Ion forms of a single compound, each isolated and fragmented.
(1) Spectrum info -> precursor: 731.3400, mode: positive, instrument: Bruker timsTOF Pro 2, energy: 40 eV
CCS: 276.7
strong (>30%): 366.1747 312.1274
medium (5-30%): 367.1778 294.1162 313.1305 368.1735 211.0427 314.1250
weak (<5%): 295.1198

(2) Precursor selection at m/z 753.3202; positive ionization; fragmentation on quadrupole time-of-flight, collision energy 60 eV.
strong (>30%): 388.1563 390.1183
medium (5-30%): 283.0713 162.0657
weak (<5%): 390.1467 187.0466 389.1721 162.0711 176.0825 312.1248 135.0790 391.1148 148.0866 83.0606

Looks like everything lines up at 365.1664 from 731.3400 as [2M+H]+, 365.1655 from 753.3202 as [2M+Na]+ neutral.
- Which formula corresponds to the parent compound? C19H27NO4S
- Peak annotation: from the [2M+H]+ precursor, 366.1747 C19H28NO4S+, 312.1274 C15H22NO4S+, 294.1162 C15H20NO3S+, 211.0427 C10H11O3S+
- What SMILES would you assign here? C1CN(C(=O)c2ccc(CC)c(S(C)(=O)=O)c2)CCC1OCC1CC1
- Exam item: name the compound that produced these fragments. 4-(cyclopropylmethoxy)-1-(4-ethyl-3-methanesulfonylbenzoyl)piperidine
